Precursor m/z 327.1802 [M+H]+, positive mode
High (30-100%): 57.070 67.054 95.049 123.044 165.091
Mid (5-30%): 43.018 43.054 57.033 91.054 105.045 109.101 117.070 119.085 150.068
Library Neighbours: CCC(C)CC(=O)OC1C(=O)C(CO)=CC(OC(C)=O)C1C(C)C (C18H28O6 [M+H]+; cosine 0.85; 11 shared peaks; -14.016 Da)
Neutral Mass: 326.1729
Formula: C17H26O6
Precursor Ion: C17H27O6+
Fragments: 123.044 C7H7O2+; 95.049 C6H7O+; 57.070 C4H9+
Diagnostic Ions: 57.070 = butyl cation
Smiles: CC(=O)OC1C=C(CO)C(=O)C(OC(=O)CC(C)C)C1C(C)C
Instrument: Orbitrap ID-X
Collision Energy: 60% (normalized)
